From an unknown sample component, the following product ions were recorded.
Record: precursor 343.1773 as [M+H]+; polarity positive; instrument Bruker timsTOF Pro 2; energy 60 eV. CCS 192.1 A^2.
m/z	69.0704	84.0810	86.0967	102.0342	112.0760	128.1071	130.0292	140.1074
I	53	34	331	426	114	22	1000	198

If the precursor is [M+H]+, then M = 343.1773 - 1.0073 = 342.1700 Da.
Taking C18H22N4O3 from the 46 candidates at 10 ppm (+2.4 ppm error, RDBE 10).
Fragment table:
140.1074 C8H14NO+, loss of C10H9N3O2
130.0292 C8H4NO+, loss of C10H19N3O2
112.0760 C6H10NO+, loss of C12H13N3O2
102.0342 C7H4N+, loss of C11H19N3O3
86.0967 C5H12N+, loss of C13H11N3O3
84.0810 C5H10N+, loss of C13H13N3O3; tetrahydropyridinium (piperidine type)
69.0704 C5H9+, loss of C13H14N4O3
Bond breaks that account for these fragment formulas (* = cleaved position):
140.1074 *CCC(=O)N1CCCCC1
130.0292 *C(=O)c1ccc(C#N)cc1
112.0760 *C(=O)N1CCCCC1
102.0342 *c1ccc(C#N)cc1
These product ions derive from N#Cc1ccc(C(=O)NCC(=O)NCCC(=O)N2CCCCC2)cc1, molecular formula C18H22N4O3.
